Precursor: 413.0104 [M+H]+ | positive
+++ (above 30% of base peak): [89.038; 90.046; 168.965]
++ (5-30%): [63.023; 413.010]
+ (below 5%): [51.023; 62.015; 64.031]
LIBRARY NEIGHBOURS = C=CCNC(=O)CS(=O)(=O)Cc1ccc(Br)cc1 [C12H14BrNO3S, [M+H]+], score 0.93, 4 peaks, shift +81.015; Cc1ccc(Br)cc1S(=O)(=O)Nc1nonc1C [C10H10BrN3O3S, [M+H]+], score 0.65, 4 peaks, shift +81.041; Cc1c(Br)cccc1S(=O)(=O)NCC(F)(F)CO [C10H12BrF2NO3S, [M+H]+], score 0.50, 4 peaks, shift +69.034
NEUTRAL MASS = 412.0034
FORMULA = C17H12BrF3N2O2
FRAGMENTS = 168.965 C7H6Br+; 90.046 C7H6+; 89.038 C7H5+
SMILES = c1c2c(cc3c1nc(C(F)(F)F)n3Cc1ccc(Br)cc1)OCCO2
INSTRUMENT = Orbitrap ID-X, MSn scans merged into one pseudo-MS2
COLLISION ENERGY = merged NCE 20/30/40/60
